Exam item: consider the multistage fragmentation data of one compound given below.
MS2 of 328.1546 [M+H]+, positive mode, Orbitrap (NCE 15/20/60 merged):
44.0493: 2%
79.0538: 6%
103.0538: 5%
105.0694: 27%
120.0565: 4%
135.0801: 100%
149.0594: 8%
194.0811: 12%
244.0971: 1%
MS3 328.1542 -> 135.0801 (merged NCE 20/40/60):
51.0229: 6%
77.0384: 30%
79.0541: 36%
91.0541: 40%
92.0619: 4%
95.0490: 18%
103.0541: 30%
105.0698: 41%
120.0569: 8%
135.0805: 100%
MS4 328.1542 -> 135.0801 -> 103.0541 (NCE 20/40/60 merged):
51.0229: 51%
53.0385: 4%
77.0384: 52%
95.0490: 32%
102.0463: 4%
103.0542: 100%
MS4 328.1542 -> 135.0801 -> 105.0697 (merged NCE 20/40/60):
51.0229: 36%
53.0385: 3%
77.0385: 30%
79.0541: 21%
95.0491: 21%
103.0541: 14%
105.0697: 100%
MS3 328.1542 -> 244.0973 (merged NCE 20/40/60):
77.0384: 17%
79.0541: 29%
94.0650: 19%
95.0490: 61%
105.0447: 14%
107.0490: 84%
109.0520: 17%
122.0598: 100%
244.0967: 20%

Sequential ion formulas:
C19H22NO4+ -(C10H11NO3)-> C9H11O+ -(CH4O)-> C8H7+
C19H22NO4+ -(C10H11NO3)-> C9H11O+ -(CH2O)-> C8H9+
{"formula": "C19H21NO4", "smiles": "C1COc2ccc(CC(=O)NC(C)c3ccc(OC)cc3)cc2O1"}
